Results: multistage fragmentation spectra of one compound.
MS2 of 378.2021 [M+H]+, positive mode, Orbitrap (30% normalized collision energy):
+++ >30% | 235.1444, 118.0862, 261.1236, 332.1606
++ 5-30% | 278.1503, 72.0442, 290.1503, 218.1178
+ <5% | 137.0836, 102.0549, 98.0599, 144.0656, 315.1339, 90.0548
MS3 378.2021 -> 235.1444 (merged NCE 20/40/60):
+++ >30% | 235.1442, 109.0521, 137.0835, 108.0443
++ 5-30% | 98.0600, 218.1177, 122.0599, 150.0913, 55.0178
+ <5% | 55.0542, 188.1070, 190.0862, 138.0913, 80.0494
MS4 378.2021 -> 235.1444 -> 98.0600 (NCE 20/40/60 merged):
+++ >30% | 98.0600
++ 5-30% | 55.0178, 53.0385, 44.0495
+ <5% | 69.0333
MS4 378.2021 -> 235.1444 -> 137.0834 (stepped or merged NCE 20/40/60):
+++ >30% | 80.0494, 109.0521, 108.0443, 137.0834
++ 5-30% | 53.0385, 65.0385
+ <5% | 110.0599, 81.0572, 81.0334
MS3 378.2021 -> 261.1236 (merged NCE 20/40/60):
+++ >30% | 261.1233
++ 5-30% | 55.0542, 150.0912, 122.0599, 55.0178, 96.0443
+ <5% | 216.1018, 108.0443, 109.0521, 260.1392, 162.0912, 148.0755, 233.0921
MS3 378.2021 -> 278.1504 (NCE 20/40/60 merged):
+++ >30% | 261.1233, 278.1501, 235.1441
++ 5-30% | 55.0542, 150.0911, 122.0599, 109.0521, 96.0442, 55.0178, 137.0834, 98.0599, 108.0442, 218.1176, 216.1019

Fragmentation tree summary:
C19H28N3O5+ -(C6H9NO3)-> C13H19N2O2+ -(C8H11NO)-> C5H8NO+
C19H28N3O5+ -(C6H9NO3)-> C13H19N2O2+ -(C5H8NO)-> C8H11NO+
C19H28N3O5+ -(C5H11NO2)-> C14H17N2O3+
C19H28N3O5+ -(C5H8O2)-> C14H20N3O3+
1. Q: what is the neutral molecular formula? C19H27N3O5
2. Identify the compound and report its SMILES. CCOC(=O)CCNC(=O)NCC1CC(=O)N(c2ccc(OCC)cc2)C1
